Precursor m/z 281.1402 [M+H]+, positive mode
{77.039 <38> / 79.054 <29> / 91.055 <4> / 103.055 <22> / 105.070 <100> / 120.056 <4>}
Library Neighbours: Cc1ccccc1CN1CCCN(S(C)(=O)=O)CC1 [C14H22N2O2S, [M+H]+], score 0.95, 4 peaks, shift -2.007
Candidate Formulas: C16H16N4O (+1.8 ppm), C8H17F5N4O (+2.4 ppm), C16H24S2 (+3.5 ppm), C15H20O5 (+6.6 ppm), C10H21ClN4O3 (+9.7 ppm); 19 CHNOPSFCl formulas within 10 ppm
Formula: C16H16N4O
Diagnostic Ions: 91.055 = benzyl/tropylium, 77.039 = phenyl
Rdbe: 11
Smiles: Cc1ccc(CNC(=O)Cn2nnc3ccccc32)cc1
Instrument: Bruker timsTOF Pro 2
Collision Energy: 60 eV
Ccs: 171.5
